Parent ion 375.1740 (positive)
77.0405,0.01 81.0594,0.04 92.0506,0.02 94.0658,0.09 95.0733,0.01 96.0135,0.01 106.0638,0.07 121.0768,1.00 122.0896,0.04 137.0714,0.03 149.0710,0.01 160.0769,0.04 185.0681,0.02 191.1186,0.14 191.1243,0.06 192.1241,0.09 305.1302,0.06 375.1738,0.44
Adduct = [M+H]+
Formula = C20H26N2O3S
Precursor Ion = C20H27N2O3S+
Fragments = 160.0769 C10H10NO+; 121.0768 C7H9N2+
Smiles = CCCC(=O)Nc1cccc(NS(=O)(=O)c2ccc(CCC)cc2)c1C
Instrument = Bruker timsTOF Pro 2
Collision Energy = 20/40/60 eV combined
Ccs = 201.8
